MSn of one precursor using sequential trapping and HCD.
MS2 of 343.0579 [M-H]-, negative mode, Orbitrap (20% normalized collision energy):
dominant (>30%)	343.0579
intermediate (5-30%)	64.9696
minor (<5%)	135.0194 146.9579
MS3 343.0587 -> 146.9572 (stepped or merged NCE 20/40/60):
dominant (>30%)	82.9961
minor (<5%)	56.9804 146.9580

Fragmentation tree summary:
C17H15N2O2S2- -(C13H12N2)-> C4H3O2S2-
Formula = C17H16N2O2S2
Smiles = Cc1cccc(-c2ncccc2CNS(=O)(=O)c2cccs2)c1
Name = N-{[2-(3-METHYLPHENYL)PYRIDIN-3-YL]METHYL}THIOPHENE-2-SULFONAMIDE
